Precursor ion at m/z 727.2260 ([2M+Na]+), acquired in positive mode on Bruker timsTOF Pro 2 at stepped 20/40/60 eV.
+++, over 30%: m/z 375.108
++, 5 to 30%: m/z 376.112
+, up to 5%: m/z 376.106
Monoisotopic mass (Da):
352.1169
Which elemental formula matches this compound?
C16H18F2N4OS
